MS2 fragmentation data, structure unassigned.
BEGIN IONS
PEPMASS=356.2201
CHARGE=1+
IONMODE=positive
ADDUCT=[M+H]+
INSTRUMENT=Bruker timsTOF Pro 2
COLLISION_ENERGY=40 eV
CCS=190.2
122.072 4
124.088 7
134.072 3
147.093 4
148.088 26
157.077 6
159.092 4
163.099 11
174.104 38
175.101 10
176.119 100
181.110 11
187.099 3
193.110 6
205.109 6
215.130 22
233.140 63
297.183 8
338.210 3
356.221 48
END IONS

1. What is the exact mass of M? 355.2121
2. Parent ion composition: C18H26N7O+
3. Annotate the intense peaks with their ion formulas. 233.140 C12H17N4O+; 176.119 C10H14N3+; 174.104 C10H12N3+
4. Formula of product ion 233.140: C12H17N4O+
5. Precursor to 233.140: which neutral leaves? C6H9N3
6. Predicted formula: C18H25N7O
7. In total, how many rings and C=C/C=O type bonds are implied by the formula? 10
8. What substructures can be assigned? amide, aniline nitrogen, pyrrolidine, pyrimidine
9. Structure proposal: CCc1nccc(NC2CCN(c3nc(C(=O)NC)nc(C)c3C)C2)n1
